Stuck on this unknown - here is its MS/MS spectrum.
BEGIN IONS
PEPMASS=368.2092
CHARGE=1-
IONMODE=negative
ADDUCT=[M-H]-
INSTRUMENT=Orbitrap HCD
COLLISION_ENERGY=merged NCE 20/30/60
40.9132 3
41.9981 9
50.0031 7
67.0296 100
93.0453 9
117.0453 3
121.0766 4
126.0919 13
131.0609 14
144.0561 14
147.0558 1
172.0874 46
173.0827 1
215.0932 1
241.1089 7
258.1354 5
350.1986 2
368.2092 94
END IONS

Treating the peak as [M-H]- leaves a neutral of 368.2092 + 1.0073 = 369.2165 Da.
At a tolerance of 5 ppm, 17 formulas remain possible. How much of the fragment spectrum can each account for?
C20H27N5O2 0.0 ppm, 98%
C17H28FN5O3 -3.1 ppm, 93%
C18H32N3O3P -4.5 ppm, 93%
Note: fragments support C20H27N5O2 best. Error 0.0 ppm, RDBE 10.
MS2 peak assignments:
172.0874 C10H10N3-, loss of C10H16N2O2
144.0561 C8H6N3-, loss of C12H20N2O2
131.0609 C8H7N2-, loss of C12H19N3O2
126.0919 C7H12NO-, loss of C13H14N4O
67.0296 C3H3N2-, loss of C17H23N3O2
Output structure CC(CC(=O)NCc1cccnc1-n1ccnc1)NC(=O)C1CCCCC1, formula C20H27N5O2.
